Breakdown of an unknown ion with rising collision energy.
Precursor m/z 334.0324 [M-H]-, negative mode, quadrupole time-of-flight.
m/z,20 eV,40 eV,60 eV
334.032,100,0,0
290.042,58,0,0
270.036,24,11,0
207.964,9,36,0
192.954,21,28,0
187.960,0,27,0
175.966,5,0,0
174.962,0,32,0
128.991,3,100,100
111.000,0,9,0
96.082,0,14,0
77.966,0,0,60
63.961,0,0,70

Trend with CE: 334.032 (C13H14ClFNO4S-) dominant early, 128.991 (C6H3ClF-) dominant late.
Which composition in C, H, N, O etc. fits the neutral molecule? C13H15ClFNO4S. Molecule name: rac-(2R,4R)-1-(3-chloro-2-fluorobenzenesulfonyl)-2-methylpiperidine-4-carboxylic acid. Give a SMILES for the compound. CC1CC(C(=O)O)CCN1S(=O)(=O)c1cccc(Cl)c1F.
